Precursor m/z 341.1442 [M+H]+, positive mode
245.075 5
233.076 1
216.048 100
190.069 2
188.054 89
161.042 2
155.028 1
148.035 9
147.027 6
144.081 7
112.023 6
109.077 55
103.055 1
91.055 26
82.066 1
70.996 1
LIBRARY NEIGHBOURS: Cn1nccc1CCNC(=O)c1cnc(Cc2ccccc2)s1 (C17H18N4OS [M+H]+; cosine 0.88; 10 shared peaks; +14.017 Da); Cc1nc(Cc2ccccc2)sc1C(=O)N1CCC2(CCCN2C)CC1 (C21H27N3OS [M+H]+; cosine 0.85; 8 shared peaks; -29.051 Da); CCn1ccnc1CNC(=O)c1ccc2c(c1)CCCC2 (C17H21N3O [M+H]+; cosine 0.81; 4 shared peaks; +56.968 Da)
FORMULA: C18H20N4OS
DIAGNOSTIC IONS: 91.055 = benzyl/tropylium
SMILES: Cc1nc(Cc2ccccc2)sc1C(=O)NCCc1ccnn1C
INSTRUMENT: Bruker timsTOF Pro 2
COLLISION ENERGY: 40 eV
CCS: 185.3
